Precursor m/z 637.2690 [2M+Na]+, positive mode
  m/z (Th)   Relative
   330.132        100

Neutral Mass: 307.1420
Formula: C16H21NO5
Instrument: Bruker timsTOF Pro 2
Collision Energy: 20 eV
Ccs: 240.5
